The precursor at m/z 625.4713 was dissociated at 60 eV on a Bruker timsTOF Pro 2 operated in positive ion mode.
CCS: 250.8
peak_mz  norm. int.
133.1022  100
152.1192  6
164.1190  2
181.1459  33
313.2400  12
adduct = [2M+H]+
formula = C19H28N4
smiles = Cc1cc(C)c(CNCCc2nnc3n2CCCCC3)c(C)c1
name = (2-{5H,6H,7H,8H,9H-[1,2,4]triazolo[4,3-a]azepin-3-yl}ethyl)[(2,4,6-trimethylphenyl)methyl]amine
